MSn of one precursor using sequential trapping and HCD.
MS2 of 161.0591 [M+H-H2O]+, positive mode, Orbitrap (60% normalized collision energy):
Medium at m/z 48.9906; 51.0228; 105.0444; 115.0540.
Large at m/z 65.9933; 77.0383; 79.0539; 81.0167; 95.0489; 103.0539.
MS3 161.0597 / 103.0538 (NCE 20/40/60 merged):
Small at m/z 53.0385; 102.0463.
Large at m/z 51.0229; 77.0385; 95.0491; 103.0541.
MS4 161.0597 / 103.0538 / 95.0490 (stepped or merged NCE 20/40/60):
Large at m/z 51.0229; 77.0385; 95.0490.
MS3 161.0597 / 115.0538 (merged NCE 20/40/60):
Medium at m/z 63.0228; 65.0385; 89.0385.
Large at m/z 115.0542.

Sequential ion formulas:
C10H9O2+, minus C2H2O2 gives C8H7+
C10H9O2+, minus CH2O2 gives C9H7+
Question: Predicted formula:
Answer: C10H10O3
Question: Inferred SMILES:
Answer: CC1COc2c(C(=O)O)cccc21
